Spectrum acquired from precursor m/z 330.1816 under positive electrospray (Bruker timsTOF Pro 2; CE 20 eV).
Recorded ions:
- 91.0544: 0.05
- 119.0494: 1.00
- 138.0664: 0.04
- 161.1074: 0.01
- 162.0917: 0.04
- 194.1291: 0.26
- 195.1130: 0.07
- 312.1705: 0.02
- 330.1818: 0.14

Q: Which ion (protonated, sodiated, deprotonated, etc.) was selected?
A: [M+H]+
Q: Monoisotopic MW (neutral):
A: 329.1739
Q: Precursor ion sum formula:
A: C18H24N3O3+
Q: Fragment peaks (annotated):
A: 195.1130 C10H15N2O2+, 194.1291 C10H16N3O+, 162.0917 C10H12NO+, 138.0664 C6H8N3O+, 119.0494 C8H7O+, 91.0544 C7H7+
Q: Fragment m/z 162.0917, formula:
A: C10H12NO+
Q: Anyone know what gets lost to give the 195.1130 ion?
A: C8H9NO
Q: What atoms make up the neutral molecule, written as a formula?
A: C18H23N3O3
Q: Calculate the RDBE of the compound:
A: 9
Q: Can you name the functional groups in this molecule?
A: amide, benzene ring
Q: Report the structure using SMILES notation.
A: c1cc(C)cc(C(=O)NCCNC(=O)c2cc(C(C)CC)no2)c1
